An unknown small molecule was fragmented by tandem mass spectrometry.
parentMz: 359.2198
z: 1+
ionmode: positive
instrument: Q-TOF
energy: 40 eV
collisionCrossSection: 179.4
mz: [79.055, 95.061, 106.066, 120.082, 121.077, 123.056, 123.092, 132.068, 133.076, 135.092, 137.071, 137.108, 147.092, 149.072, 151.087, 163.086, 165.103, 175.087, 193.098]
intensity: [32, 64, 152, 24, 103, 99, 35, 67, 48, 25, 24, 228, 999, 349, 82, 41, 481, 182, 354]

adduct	[M+H]+
neutral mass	358.2117
formula	C18H26N6O2
smiles	C1CCN(C(=O)c2cn(C)nc2C2CCOCC2)CC1Cn1ccnn1
